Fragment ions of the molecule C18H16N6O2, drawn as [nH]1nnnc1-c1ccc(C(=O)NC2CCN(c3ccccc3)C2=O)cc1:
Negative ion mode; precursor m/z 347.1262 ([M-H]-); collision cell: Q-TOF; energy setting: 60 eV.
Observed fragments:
79.054: 2% <C6H7->
89.040: 100% <C7H5->
92.050: 34% <C6H6N->
94.029: 35% <C5H4NO->
115.055: 5% <C9H7->
116.050: 9% <C8H6N->
118.065: 2% <C8H8N->
120.045: 2% <C7H6NO->
129.071: 7%
131.038: 10%
140.050: 3% <C10H6N->
142.065: 4% <C10H8N->
144.045: 7% <C9H6NO->
157.052: 5% <C8H5N4->
158.062: 6% <C10H8NO->
170.060: 7% <C11H8NO->
172.074: 3%
184.038: 5%
Ion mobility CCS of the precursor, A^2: 198.1
